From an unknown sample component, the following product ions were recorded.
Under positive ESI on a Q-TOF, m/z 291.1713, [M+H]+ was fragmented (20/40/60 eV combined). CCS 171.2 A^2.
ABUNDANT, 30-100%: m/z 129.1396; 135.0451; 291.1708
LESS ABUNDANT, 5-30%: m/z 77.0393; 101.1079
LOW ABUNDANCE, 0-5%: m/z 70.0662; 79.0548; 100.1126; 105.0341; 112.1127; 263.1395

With [M+H]+ as the ion type, we get M = 291.1713 - 1.0073 = 290.1640.
Q: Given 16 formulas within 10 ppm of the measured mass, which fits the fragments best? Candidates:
C9H22N8OS +1.0 ppm, 97%
C16H22N2O3 +3.4 ppm, 100%
C14H24F2N2S +4.1 ppm, 55%
C11H23ClN6O +6.3 ppm, 92%
C10H23N6O2P +6.9 ppm, 55%
Taking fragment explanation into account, C16H22N2O3 ranks highest (+3.4 ppm; RDBE 7).
Annotated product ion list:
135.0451 C8H7O2+, loss of C8H16N2O; methylenedioxybenzyl or methoxybenzoyl
129.1396 C7H17N2+, loss of C9H6O3
105.0341 C7H5O+, loss of C9H18N2O2
101.1079 C5H13N2+, loss of C11H10O3
77.0393 C6H5+, loss of C10H18N2O3; phenyl
70.0662 C4H8N+, loss of C12H15NO3; pyrrolinium (proline/pyrrolidine immonium)
Assigned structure CCCN(C(=O)Cc1ccc2c(c1)OCO2)C1CCNC1; molecular formula C16H22N2O3.
